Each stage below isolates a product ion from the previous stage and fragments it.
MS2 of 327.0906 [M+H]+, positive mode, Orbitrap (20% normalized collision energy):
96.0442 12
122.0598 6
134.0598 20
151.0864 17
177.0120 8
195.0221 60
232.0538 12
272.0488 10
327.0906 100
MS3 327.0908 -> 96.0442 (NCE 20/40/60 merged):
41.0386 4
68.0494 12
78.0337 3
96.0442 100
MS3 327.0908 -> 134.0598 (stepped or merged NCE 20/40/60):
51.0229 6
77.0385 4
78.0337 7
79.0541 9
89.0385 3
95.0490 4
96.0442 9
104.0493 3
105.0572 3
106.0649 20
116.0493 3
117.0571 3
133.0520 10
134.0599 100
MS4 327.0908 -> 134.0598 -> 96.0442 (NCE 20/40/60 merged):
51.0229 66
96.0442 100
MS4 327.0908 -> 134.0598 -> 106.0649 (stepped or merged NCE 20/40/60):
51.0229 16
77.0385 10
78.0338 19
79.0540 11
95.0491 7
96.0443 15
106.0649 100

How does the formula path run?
C16H15N4O2S+ -(C11H9N3OS)-> C5H6NO+
C16H15N4O2S+ -(C8H7N3OS)-> C8H8NO+ -(C3H2)-> C5H6NO+
C16H15N4O2S+ -(C8H7N3OS)-> C8H8NO+ -(CO)-> C7H8N+
{"formula": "C16H14N4O2S", "smiles": "c1csc(-c2cc(C(=O)N3CC(Oc4cccnc4)C3)n[nH]2)c1"}
